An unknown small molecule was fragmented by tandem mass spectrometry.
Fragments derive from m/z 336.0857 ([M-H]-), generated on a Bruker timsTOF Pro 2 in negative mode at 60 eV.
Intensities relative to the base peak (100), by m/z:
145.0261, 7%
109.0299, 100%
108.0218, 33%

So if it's [M-H]-, the molecule itself is 336.0857 + 1.0073 = 337.0930 Da.
Elemental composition C17H14F3NO3 (+1.2 ppm, RDBE 10), picked from 82 formulas within 10 ppm.
Candidate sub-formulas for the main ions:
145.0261 C7H4F3-, loss of C10H9NO3
109.0299 C6H5O2-, loss of C11H8F3NO
108.0218 C6H4O2-, loss of C11H9F3NO
Fragment-to-structure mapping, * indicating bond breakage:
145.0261 *c1ccc(C(F)(F)F)cc1
109.0299 *Oc1ccccc1O*
108.0218 *Oc1ccccc1O*
All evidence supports C17H14F3NO3 with the connectivity O=C(NCC1COc2ccccc2O1)c1ccc(C(F)(F)F)cc1.
